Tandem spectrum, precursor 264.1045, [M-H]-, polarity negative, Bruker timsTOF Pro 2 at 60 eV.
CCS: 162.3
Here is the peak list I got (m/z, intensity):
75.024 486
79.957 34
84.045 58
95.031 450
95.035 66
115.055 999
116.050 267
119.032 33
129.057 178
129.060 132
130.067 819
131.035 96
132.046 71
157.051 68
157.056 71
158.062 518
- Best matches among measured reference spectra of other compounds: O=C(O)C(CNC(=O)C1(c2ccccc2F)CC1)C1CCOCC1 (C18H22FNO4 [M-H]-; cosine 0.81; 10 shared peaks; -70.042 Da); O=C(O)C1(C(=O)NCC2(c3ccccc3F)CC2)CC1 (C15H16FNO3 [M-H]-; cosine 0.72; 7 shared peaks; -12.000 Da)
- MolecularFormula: C14H16FNO3
- Determine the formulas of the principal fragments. 157.051 C10H7NO-, 131.035 C8H5NO-, 115.055 C9H7-, 95.035 C5H5NO-, 75.024 C6H3-
- Rings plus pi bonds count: 7
- List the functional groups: carboxylic acid, amide, benzene ring, aryl fluoride
- Structure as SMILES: O=C(O)CCCNC(=O)C1(c2ccccc2F)CC1
